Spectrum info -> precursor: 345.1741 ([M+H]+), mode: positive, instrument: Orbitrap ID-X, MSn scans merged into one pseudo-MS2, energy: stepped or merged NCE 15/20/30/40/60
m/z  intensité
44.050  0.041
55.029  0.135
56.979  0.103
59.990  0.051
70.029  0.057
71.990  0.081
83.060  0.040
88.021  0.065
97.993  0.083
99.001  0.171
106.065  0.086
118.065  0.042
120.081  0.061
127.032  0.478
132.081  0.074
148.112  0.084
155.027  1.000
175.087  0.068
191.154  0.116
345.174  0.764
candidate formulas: C18H24N4OS (-0.8 ppm), C12H23F3N4O4 (-0.9 ppm), C18H30ClO2P (-1.1 ppm), C13H27F2N2O4P (-2.4 ppm), C16H31Cl2FO2 (-4.9 ppm); 26 CHNOPSFCl formulas within 5 ppm
formula: C18H24N4OS
fragments: 191.154 C12H19N2+, 155.027 C6H7N2OS+, 148.112 C10H14N+, 132.081 C9H10N+, 127.032 C5H7N2S+, 106.065 C7H8N+, 99.001 C3H3N2S+, 97.993 C3H2N2S+
groups: amide; aniline nitrogen; benzene ring; piperazine; thiazole
smiles: CCNc1ncc(C(=O)N2CCN(c3ccccc3)CC2CC)s1
